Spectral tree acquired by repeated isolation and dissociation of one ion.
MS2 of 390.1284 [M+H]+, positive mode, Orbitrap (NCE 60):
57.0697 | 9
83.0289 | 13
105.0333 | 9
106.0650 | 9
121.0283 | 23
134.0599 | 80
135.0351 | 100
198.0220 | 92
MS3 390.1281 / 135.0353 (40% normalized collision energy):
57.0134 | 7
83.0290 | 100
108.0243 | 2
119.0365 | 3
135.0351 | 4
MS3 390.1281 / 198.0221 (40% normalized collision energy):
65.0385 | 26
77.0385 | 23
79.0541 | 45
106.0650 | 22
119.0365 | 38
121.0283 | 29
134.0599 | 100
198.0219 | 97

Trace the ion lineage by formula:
C19H21FN3O3S+, minus C12H17NO3S gives C7H4FN2+
Candidate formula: C19H20FN3O3S. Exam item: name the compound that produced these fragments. N-BUTYL-2-[3-(4-FLUOROPHENYL)-1,2,4-OXADIAZOL-5-YL]-N-METHYLBENZENE-1-SULFONAMIDE. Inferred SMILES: CCCCN(C)S(=O)(=O)c1ccccc1-c1nc(-c2ccc(F)cc2)no1.
